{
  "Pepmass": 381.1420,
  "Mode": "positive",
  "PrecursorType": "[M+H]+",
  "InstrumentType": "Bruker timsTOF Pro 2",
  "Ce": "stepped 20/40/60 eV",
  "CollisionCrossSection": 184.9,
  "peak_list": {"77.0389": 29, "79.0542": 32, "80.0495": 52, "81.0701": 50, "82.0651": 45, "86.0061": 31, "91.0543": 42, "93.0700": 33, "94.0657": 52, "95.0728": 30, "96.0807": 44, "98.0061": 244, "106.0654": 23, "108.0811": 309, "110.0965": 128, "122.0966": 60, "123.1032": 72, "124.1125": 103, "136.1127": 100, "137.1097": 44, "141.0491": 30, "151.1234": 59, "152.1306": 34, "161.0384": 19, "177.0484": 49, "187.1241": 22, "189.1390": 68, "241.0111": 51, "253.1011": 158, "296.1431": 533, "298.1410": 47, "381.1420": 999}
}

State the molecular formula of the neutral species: C17H24N4O2S2. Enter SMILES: CN(Cc1nccs1)C1CC12CCN(S(=O)(=O)CC1(C#N)CC1)CC2.
